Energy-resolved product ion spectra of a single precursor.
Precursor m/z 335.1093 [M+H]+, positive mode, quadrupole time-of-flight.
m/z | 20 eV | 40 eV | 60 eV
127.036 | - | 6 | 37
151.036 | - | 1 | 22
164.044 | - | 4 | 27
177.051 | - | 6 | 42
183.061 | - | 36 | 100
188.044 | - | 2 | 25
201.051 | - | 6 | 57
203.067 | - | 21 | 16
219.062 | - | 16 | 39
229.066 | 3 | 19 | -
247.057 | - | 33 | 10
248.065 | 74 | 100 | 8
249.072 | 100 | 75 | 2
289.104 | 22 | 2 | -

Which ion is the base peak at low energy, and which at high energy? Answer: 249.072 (C14H11F2O2+) and 183.061 (C13H8F+), respectively.
Fragments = 289.104 C17H15F2O2+; 249.072 C14H11F2O2+; 248.065 C14H10F2O2+; 247.057 C14H9F2O2+; 229.066 C14H10FO2+; 219.062 C13H9F2O+; 203.067 C13H9F2+; 201.051 C13H7F2+
Formula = C18H16F2O4
Name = 2-{[5-(3,4-difluorophenyl)-2,3-dihydro-1-benzofuran-6-yl]oxy}-2-methylpropanoic acid
Smiles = CC(C)(Oc1cc2c(cc1-c1ccc(F)c(F)c1)CCO2)C(=O)O
